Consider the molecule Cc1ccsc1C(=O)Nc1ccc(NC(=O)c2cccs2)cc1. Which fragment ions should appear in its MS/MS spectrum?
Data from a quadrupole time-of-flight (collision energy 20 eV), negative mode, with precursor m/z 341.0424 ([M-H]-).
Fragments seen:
strong (>30%): 341.043 [C17H13N2O2S2-] 243.023 [C12H7N2O2S-] 257.040 [C13H9N2O2S-]
medium (5-30%): 97.012 [C5H5S-]
weak (<5%): 82.997 [C4H3S-] 159.019 [C8H3N2O2-]
CCS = 184.9
